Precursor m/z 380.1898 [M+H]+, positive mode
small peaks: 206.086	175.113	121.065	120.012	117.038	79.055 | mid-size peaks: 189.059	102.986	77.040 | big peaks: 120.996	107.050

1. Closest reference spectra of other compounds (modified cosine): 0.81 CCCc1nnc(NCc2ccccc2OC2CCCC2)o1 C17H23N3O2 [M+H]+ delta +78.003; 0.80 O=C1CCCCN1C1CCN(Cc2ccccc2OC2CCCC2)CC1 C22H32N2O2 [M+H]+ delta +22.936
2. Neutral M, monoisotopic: 379.1817
3. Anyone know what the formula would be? C20H29NO4S
4. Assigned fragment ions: 120.996 C3H5O3S+; 107.050 C7H7O+; 102.986 C3H3O2S+
5. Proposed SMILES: O=C(CCS(=O)(=O)C1CCCC1)NCc1ccccc1OC1CCCC1
6. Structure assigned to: 3-(cyclopentanesulfonyl)-N-{[2-(cyclopentyloxy)phenyl]methyl}propanamide
7. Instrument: Bruker timsTOF Pro 2
8. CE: 40 eV
9. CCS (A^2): 274.4
